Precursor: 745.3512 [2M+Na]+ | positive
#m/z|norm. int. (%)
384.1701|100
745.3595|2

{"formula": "C19H24FN3O3", "rdbe": "9", "instrument": "Bruker timsTOF Pro 2", "collision_energy": "stepped 20/40/60 eV", "ccs": "271.2"}
